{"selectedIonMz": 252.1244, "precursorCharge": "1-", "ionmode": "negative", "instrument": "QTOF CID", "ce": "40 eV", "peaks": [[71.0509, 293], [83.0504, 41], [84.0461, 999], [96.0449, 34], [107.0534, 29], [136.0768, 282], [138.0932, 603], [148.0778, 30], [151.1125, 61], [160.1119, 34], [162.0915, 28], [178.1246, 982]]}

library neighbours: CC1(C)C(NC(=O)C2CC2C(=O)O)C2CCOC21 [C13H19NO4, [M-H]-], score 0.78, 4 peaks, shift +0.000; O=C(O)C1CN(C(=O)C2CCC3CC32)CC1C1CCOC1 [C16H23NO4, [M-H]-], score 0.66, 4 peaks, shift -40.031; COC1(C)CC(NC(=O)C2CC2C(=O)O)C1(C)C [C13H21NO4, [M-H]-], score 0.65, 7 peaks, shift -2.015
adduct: [M-H]-
candidate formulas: C13H19NO4 (+1.1 ppm), C11H21F2NOS (+1.9 ppm), C10H20FNO5 (-3.5 ppm), C14H20FNS (+6.4 ppm), C11H16FN5O (-8.7 ppm); 9 CHNOPSFCl formulas within 10 ppm
formula: C13H19NO4
precursor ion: C13H18NO4-
fragments: 178.1246 C11H16NO-; 160.1119 C11H14N-; 138.0932 C8H12NO-; 136.0768 C8H10NO-; 96.0449 C5H6NO-; 84.0461 C4H6NO-; 83.0504 C5H7O-; 71.0509 C4H7O-
groups: carboxylic acid; amide
smiles: CC1(C)C(NC(=O)C2(C(=O)O)CC2)C2CCOC21
